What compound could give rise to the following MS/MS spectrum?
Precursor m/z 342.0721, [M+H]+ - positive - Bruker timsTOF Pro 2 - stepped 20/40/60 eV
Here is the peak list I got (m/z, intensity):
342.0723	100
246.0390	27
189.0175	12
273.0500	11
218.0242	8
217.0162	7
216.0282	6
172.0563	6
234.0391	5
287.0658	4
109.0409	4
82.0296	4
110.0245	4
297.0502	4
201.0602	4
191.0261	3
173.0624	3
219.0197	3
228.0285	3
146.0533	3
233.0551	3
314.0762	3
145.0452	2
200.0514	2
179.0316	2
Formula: C17H12FN3O2S
Smiles: c1(Cc2nc3sc(C)c(-c4ccc(F)cc4)c3c(=O)[nH]2)ccon1
Name: 5-(4-fluorophenyl)-6-methyl-2-[(1,2-oxazol-3-yl)methyl]-3H,4H-thieno[2,3-d]pyrimidin-4-one
